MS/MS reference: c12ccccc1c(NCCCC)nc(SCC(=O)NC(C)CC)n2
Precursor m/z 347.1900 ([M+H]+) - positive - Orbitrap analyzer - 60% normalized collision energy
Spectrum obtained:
57.070	3
131.060	100
144.056	6
146.071	2
177.036	2
190.043	53
218.038	18
